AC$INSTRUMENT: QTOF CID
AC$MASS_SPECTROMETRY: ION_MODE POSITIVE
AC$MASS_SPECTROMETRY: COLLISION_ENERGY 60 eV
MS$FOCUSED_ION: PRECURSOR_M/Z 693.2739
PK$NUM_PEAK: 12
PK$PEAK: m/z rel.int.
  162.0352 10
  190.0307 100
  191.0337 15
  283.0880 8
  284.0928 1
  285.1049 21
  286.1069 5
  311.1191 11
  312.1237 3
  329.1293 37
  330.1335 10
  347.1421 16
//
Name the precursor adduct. [2M+H]+. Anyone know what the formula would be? C18H19FN2O4. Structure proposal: C1CC(CCC(=O)O)CN(C(=O)c2cc(=O)[nH]c3cc(F)ccc23)C1.
